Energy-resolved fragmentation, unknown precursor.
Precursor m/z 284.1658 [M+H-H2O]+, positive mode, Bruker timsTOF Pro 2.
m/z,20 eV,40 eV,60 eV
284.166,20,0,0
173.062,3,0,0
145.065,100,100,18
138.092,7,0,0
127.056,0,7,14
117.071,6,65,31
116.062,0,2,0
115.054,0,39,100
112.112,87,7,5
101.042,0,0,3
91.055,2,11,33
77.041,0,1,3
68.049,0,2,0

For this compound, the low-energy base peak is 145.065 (C10H9O+) and the high-energy base peak is 115.054 (C9H7+).
Interpreted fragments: 145.065 C10H9O+; 127.056 C10H7+; 117.071 C9H9+; 115.054 C9H7+; 112.112 C7H14N+; 91.055 C7H7+. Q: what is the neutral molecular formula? C18H23NO3. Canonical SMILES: CC(C)(O)CN(C(=O)C(C)c1cc2ccccc2o1)C1CC1.
